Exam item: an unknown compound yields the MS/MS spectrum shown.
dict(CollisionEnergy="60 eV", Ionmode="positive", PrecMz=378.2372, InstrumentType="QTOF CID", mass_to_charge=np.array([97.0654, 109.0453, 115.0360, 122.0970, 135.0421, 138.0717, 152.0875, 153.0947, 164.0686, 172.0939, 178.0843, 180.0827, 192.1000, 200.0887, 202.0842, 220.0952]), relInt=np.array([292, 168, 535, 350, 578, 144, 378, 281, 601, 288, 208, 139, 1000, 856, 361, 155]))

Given [M+H]+, one obtains M = 378.2372 - 1.0073 = 377.2299 Da.
Elemental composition C18H30F3N3O2 (+2.4 ppm, RDBE 4), picked from 33 formulas within 10 ppm.
What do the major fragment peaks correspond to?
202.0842 C10H11F3N+, loss of C8H20N2O2
200.0887 C10H12F2NO+, loss of C8H19FN2O
192.1000 C9H13F3N+, loss of C9H18N2O2
164.0686 C7H9F3N+, loss of C11H22N2O2
152.0875 C9H11FN+, loss of C9H20F2N2O2
135.0421 C6H6F3+, loss of C12H25N3O2
122.0970 C8H12N+, loss of C10H19F3N2O2
Candidate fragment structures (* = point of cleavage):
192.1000 *N1CCC(C(F)(F)F)C2(CCC2)C1
135.0421 *C(C(F)(F)F)C1(*)CCC1
122.0970 *C1CCN(*)CC12CCC2
Matched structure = N-{[4-(dimethylamino)oxan-4-yl]methyl}-9-(trifluoromethyl)-6-azaspiro[3.5]nonane-6-carboxamide, C18H30F3N3O2, C1(C(F)(F)F)CCN(C(=O)NCC2(N(C)C)CCOCC2)CC12CCC2
